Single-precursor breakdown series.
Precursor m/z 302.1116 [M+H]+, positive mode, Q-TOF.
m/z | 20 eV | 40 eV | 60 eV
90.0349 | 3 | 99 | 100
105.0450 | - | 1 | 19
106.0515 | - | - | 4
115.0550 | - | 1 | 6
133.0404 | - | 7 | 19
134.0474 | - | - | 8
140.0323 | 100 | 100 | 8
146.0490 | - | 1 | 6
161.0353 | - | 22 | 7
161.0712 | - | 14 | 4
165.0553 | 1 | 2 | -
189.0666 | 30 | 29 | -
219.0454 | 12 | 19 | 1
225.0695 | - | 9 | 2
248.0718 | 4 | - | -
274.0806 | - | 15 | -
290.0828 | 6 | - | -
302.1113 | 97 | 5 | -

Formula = C13H14F3N3O2
Smiles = C(F)(F)(F)CN(C)C(=O)c1ccc2c(c1)[nH]c(=O)n2CC
